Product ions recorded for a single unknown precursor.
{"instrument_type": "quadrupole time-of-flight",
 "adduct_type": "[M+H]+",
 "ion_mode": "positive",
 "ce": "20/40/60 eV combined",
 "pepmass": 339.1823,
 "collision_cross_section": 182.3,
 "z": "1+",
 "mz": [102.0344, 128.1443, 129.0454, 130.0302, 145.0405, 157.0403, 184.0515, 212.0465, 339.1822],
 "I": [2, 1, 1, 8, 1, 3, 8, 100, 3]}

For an [M+H]+ ion, the uncharged species has mass 339.1823 - 1.0073 = 338.1750 Da.
Formula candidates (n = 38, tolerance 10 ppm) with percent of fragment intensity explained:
C11H24ClFN8O +1.4 ppm, 95%
C19H22N4O2 +2.2 ppm, 100%
C17H27N2O3P -2.7 ppm, 98%
C14H23ClN8 +4.7 ppm, 100%
C12H27FN6S2 +8.2 ppm, 96%
Although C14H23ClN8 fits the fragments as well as C19H22N4O2 does, the formula is C19H22N4O2 (+2.2 ppm, RDBE 11).
Explained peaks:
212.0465 C11H6N3O2+, loss of C8H17N
184.0515 C10H6N3O+, loss of C9H17NO
Explained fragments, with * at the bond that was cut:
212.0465 *C(=O)c1c[nH]n2c1nc(=O)c1ccccc12
184.0515 *c1c[nH]n2c1nc(=O)c1ccccc12
Solution: N-cyclopropyl-N-(3-methylbutyl)-5-oxo-1H,5H-pyrazolo[1,5-a]quinazoline-3-carboxamide (C19H22N4O2), SMILES CC(C)CCN(C(=O)c1c[nH]n2c1nc(=O)c1ccccc12)C1CC1.
